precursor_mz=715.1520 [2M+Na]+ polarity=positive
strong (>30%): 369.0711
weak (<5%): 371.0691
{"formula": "C17H18N2O2S2", "instrument": "Bruker timsTOF Pro 2", "collision_energy": "40 eV", "ccs": "257.0"}
